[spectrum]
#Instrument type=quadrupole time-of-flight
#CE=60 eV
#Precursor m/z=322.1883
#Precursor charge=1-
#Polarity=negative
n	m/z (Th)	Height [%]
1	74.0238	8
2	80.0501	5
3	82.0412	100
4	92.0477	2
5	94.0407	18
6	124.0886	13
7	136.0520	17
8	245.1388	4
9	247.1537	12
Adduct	[M-H]-
Formula	C15H25N5O3
Diagnostic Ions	74.0238 = glycinate
Smiles	CCCn1[nH]ccc1=NC(=O)CN1CCC(C)(NCC(=O)O)C1
